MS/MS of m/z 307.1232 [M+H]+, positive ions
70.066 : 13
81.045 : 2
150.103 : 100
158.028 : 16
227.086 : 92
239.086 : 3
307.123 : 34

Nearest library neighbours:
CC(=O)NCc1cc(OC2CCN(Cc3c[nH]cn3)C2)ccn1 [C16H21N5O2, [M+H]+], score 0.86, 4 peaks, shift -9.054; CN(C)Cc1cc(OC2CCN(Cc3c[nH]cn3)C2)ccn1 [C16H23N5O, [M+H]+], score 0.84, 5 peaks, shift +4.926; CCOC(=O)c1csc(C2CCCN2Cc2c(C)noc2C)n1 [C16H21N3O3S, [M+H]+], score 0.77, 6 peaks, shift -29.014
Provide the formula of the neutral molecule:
C14H18N4O2S
Key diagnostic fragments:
70.066 = pyrrolinium (proline/pyrrolidine immonium)
Which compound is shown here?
ethyl 2-{1-[(1H-imidazol-2-yl)methyl]pyrrolidin-2-yl}-1,3-thiazole-4-carboxylate
Which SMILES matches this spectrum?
CCOC(=O)c1csc(C2CCCN2Cc2ncc[nH]2)n1
Instrument:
Bruker timsTOF Pro 2
CE:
20 eV
Collision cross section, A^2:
168.7
